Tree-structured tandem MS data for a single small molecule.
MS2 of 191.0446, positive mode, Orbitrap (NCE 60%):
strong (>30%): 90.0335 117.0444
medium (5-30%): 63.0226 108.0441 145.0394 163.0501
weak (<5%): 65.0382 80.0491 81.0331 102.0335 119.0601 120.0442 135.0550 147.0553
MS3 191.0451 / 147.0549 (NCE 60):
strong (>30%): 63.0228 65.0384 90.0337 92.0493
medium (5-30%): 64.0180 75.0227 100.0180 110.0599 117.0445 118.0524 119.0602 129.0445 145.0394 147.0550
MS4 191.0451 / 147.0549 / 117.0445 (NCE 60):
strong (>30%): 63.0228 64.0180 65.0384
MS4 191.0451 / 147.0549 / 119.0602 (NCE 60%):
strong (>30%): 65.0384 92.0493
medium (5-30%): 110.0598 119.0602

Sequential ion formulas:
C9H7N2O3+, minus CO2 gives C8H7N2O+, minus CH2O gives C7H5N2+
C9H7N2O3+, minus CO2 gives C8H7N2O+, minus CO gives C7H7N2+
ADDUCT	[M+H]+
FORMULA	C9H6N2O3
SMILES	O=C(O)c1ccc2c(=O)[nH]ccc2n1
